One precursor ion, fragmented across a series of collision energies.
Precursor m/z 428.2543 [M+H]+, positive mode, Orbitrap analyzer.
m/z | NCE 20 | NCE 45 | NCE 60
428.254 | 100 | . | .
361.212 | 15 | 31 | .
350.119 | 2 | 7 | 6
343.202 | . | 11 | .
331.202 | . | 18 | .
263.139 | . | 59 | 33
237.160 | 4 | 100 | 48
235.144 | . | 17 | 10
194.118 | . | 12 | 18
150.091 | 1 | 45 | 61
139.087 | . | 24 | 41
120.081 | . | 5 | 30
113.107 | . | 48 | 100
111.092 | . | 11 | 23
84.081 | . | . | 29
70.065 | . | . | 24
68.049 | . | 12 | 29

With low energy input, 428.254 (C24H34N3O4+) is the prominent product ion; with high energy input, 113.107 (C6H13N2+) is.
- Give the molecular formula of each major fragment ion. 361.212 C20H29N2O4+, 343.202 C20H27N2O3+, 331.202 C19H27N2O3+, 263.139 C14H19N2O3+, 237.160 C13H21N2O2+, 235.144 C13H19N2O2+, 194.118 C11H16NO2+, 150.091 C9H12NO+
- Which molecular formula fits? C24H33N3O4
- SMILES: c1cccc(OCCN2CCN(C(=O)CC3(n4cccc4)CCOCC3)CC2)c1OC
- Putative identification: EiM08-39186
